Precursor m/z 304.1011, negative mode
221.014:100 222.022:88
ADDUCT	[M-H]-
CANDIDATE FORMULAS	C16H19NO3S (-0.6 ppm), C17H12FN5 (+2.3 ppm), C13H20FNO4S (-4.4 ppm); 20 CHNOPSFCl formulas within 5 ppm
FORMULA	C16H19NO3S
FRAGMENTS	222.022 C10H8NO3S-; 221.014 C10H7NO3S-
RDBE	8
SMILES	[S+]([O-])(c1c(O)c2ccccc2n(C)c1=O)C1CCCCC1
INSTRUMENT	Orbitrap ID-X
COLLISION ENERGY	NCE 30%
